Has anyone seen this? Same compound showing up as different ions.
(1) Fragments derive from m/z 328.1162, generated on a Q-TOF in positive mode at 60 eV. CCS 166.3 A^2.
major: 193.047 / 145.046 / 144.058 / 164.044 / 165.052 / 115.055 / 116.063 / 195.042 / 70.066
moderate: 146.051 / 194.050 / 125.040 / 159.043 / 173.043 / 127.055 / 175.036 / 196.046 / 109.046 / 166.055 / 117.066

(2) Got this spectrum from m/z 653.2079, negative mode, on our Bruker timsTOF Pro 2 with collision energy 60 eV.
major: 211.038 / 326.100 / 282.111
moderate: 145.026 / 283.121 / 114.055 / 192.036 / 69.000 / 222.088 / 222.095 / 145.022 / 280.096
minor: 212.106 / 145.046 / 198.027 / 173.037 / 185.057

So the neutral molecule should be 327.1089 from 328.1162 as [M+H]+, 327.1076 from 653.2079 as [2M-H]-.
- What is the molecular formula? C16H16F3NO3
- Main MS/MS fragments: from the [M+H]+ precursor, 195.042 C11H6F3+, 175.036 C11H5F2+, 127.055 C10H7+, 70.066 C4H8N+
- SMILES: O=C(O)C1CCCN1C(=O)C1CC1c1ccccc1C(F)(F)F
